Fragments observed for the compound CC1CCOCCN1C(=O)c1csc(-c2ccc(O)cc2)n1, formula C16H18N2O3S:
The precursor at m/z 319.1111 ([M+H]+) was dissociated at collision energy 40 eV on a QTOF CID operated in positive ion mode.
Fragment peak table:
119.037 3
132.045 21
176.017 28 C9H6NOS+
203.028 17 C10H7N2OS+
204.012 100 C10H6NO2S+
222.023 4
247.054 10 C12H11N2O2S+
Ion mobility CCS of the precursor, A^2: 175.6
